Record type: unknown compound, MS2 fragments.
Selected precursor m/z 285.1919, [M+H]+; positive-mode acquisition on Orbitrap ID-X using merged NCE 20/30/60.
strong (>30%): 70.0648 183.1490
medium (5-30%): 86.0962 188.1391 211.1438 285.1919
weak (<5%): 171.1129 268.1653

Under [M+H]+, neutral M equals 285.1919 - 1.0073 = 284.1846 Da.
There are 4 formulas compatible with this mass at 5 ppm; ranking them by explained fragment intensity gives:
C13H24N4O3 -0.8 ppm, 100%
C11H26F2N4S 0.0 ppm, 57%
C8H25ClN8O +2.2 ppm, 5%
C10H25FN4O4 -4.8 ppm, 5%
m/z 183.1490 fits C10H19N2O+ from C13H24N4O3 but has no sub-formula in C11H26F2N4S.
Fragment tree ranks C13H24N4O3 first (-0.8 ppm, RDBE 4).
Peak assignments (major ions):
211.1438 C11H19N2O2+, loss of C2H6N2O
188.1391 C8H18N3O2+, loss of C5H7NO
183.1490 C10H19N2O+, loss of C3H6N2O2
171.1129 C8H15N2O2+, loss of C5H10N2O
86.0962 C5H12N+, loss of C8H13N3O3; leucine/isoleucine immonium
70.0648 C4H8N+, loss of C9H17N3O3; pyrrolinium (proline/pyrrolidine immonium)
Taken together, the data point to Melanostatin (C13H24N4O3; CC(C)CC(NC(=O)C1CCCN1)C(=O)NCC(N)=O).
